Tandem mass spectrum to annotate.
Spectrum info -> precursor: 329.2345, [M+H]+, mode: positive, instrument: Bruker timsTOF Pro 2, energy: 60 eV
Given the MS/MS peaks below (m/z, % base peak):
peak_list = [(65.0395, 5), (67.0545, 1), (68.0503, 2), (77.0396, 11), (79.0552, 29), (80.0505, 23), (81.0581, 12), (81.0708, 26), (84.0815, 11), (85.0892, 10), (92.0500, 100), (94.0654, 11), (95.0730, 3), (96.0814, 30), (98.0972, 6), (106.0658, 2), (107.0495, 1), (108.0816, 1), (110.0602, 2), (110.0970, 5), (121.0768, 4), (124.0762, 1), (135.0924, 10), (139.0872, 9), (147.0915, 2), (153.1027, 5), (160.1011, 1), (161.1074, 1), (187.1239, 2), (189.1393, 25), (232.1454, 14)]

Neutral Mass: 328.2263
Precursor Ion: C19H29N4O+
Fragments: 96.0814 C6H10N+; 92.0500 C6H6N+; 79.0552 C6H7+
Formula: C19H28N4O
Smiles: CC12CC(CN1C(=O)NCC1CCN(Cc3ccncc3)CC1)C2
